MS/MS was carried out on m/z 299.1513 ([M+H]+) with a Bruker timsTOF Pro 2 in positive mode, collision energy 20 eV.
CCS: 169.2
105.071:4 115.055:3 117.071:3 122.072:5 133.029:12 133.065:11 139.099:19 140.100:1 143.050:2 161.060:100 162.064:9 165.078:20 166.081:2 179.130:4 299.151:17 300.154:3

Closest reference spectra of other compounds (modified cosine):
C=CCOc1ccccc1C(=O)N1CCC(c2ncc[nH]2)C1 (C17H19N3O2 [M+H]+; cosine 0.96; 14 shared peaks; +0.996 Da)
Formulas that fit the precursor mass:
C10H24Cl2N6 (+0.2 ppm), C14H23N2O3P (-2.0 ppm), C16H18N4O2 (+3.5 ppm); 29 CHNOPSFCl formulas within 10 ppm
Give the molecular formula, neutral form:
C16H18N4O2
Proposed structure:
C(C=C)Oc1ccccc1C(=O)N1CCC(c2nnc[nH]2)C1
Annotated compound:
3-{1-[2-(prop-2-en-1-yloxy)benzoyl]pyrrolidin-3-yl}-4H-1,2,4-triazole
